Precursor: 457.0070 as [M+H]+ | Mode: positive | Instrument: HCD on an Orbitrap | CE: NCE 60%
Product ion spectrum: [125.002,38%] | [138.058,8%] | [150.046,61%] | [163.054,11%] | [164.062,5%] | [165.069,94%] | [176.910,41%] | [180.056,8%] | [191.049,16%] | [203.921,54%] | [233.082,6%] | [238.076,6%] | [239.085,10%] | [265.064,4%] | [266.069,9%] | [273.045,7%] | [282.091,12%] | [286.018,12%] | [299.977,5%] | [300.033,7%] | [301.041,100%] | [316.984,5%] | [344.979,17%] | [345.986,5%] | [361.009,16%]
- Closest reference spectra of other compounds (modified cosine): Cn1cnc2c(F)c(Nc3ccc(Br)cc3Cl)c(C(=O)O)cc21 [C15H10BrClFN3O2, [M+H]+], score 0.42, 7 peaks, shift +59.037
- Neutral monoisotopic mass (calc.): 456.0000
- Deduce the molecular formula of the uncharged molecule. C17H15BrClFN4O3
- Parent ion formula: C17H16BrClFN4O3+
- Product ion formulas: 361.009 C15H11BrFN4O+, 300.033 C15H8ClFN3O+, 203.921 C6H4BrClN+, 180.056 C8H7FN3O+, 164.062 C8H7FN3+
- Chemical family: Organoheterocyclic compounds > Benzimidazoles
- Name: Selumetinib
- Structure, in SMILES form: Cn1cnc2c(F)c(Nc3ccc(Br)cc3Cl)c(C(=O)NOCCO)cc21
